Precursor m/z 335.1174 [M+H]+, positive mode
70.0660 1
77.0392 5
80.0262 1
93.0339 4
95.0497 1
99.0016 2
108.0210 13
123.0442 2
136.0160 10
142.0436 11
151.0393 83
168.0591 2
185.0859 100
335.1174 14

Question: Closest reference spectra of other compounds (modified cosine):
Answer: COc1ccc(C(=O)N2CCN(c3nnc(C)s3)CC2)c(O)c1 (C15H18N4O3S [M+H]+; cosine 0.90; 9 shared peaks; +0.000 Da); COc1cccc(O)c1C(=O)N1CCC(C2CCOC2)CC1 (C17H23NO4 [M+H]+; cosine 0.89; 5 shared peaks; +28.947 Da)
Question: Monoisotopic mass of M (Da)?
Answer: 334.1100
Question: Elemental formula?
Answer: C15H18N4O3S
Question: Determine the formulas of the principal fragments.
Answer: 185.0859 C7H13N4S+; 151.0393 C8H7O3+; 142.0436 C5H8N3S+; 93.0339 C6H5O+; 77.0392 C6H5+
Question: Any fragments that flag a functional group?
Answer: 77.0392 = phenyl
Question: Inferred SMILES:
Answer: c1(N2CCN(C(=O)c3cccc(OC)c3O)CC2)nnc(C)s1
Question: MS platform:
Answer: Bruker timsTOF Pro 2
Question: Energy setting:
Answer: stepped 20/40/60 eV
Question: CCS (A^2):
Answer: 178.4
